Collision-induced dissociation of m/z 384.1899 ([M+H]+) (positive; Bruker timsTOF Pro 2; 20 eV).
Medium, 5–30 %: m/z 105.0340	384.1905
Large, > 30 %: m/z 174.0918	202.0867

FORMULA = C19H24F3N3O2
DIAGNOSTIC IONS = 105.0340 = benzoyl
GROUPS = amide, tertiary amine, benzene ring, pyrrolidine, trifluoromethyl
SMILES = O=C(C1CCCN1C(=O)c1ccccc1)N1CCCN(CC(F)(F)F)CC1
